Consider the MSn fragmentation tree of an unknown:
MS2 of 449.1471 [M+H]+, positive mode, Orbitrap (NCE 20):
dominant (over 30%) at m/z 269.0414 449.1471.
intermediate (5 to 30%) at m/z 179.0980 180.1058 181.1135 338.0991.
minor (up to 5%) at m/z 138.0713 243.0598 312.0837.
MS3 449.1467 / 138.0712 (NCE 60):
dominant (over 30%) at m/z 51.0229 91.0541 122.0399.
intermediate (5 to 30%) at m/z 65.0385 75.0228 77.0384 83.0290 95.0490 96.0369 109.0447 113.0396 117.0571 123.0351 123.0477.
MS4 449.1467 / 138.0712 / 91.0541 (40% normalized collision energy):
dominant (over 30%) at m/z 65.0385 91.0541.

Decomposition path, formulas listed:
C21H26FN4O2S2+, minus C13H17N3O2S2 gives C8H9FN+, minus CH2FN gives C7H7+
Formula	C21H25FN4O2S2
Name	1-{[4-(3,4-DIMETHYL-1H-PYRAZOL-5-YL)-2,5-DIMETHYLTHIOPHEN-3-YL]SULFONYL}-4-(2-FLUOROPHENYL)PIPERAZINE
Smiles	Cc1[nH]nc(-c2c(C)sc(C)c2S(=O)(=O)N2CCN(c3ccccc3F)CC2)c1C
